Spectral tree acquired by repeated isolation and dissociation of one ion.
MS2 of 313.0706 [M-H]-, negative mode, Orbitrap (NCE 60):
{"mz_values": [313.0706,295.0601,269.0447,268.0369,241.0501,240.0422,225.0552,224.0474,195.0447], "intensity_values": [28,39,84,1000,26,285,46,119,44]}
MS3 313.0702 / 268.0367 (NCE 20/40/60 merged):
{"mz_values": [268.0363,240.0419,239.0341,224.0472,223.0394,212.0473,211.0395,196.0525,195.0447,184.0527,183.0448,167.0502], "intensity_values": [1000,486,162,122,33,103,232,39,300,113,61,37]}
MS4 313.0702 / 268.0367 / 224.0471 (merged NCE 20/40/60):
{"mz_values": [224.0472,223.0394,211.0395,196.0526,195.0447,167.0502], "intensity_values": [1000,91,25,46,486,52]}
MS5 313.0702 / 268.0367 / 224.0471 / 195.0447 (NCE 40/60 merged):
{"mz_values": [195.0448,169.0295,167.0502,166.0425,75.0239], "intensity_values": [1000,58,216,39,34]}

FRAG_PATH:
C17H13O6-, minus C2H5O gives C15H8O5-, minus CO2 gives C14H8O3-, minus CHO gives C13H7O2-
From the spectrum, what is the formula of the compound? C17H14O6
Which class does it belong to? Anthraquinones
Assign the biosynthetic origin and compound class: Polyketides > Polycyclic aromatic polyketides > Anthraquinones and anthrones
Resolved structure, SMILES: CC(O)Cc1cc(O)c2c(c1)C(=O)c1cc(O)cc(O)c1C2=O
Library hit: 1,3,8-trihydroxy-6-[(2S)-2-hydroxypropyl]anthracene-9,10-dione
Known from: Penicillium restrictum, Penicillium oxalicum, among others
